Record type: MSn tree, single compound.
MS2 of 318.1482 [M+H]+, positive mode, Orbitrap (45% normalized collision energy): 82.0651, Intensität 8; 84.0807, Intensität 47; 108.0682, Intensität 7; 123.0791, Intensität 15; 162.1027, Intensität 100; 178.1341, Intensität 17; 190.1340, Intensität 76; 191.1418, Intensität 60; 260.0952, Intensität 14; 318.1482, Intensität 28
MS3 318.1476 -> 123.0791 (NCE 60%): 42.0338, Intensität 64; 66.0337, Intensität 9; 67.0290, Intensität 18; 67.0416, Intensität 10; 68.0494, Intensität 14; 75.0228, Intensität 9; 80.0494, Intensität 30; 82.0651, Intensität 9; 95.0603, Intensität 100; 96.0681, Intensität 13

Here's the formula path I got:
C16H21ClN5+ -(C10H12ClN2)-> C6H9N3+
formula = C16H20ClN5
smiles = Cc1cc(CNc2ccc(Cl)cn2)nc(N2CCCCC2)n1
